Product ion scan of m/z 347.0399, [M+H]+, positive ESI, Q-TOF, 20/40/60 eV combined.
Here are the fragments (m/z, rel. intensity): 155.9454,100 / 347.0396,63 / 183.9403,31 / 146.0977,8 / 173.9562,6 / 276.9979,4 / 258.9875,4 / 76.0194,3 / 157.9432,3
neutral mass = 346.0317
formula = C16H15BrN2O2
groups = amide, benzene ring, pyridine, aryl bromide
smiles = O=C(c1ncccc1Br)N(c1ccccc1)C1CCOC1
